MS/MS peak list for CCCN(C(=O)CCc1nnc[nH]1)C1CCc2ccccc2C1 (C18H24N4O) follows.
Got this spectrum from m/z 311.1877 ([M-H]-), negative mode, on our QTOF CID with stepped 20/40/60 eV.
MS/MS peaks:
181.1091: 100 [C8H13N4O-]
122.0352: 50 [C5H4N3O-]
94.0413: 26 [C4H4N3-]
311.1877: 13 [C18H23N4O-]
81.0338: 5 [C5H5O-]
95.0247: 3
Ion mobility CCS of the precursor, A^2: 178.4
